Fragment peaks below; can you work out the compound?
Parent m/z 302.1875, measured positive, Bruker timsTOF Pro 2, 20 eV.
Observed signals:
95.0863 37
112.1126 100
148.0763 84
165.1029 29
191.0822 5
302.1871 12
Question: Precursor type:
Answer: [M+H]+
Question: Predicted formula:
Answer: C17H23N3O2
Question: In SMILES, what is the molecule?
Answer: C(NC(=O)NCC1CC=CCC1)c1cccc(NC(C)=O)c1
